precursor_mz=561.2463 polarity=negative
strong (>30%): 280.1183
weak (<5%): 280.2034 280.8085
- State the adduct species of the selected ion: [2M-H]-
- What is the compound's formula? C14H19NO5
- Top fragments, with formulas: 280.1183 C14H18NO5-
- Instrument: Bruker timsTOF Pro 2
- CE: 20 eV
- CCS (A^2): 236.0
